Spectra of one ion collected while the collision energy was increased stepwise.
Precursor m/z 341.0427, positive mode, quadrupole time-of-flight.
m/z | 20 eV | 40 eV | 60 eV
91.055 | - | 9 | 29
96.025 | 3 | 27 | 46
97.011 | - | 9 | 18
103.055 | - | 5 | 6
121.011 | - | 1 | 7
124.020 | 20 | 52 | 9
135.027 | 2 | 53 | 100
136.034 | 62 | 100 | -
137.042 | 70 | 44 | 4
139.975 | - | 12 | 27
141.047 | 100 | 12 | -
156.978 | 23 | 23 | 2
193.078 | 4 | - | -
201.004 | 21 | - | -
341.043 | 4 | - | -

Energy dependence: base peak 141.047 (C6H6FN2O+) at low CE -> 135.027 (C8H7S+) at high CE.
Q: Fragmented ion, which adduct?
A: [M+H]+
Q: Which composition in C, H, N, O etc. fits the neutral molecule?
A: C14H13FN2O3S2
Q: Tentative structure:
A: CC1CC(NC(=O)c2ccc(F)cn2)c2ccsc2S1(=O)=O
